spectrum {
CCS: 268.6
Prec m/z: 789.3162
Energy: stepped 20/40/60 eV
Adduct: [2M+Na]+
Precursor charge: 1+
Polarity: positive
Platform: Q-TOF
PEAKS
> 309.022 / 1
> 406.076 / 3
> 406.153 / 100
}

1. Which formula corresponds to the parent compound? C16H25N5O4S
2. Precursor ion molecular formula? C32H50N10NaO8S2+
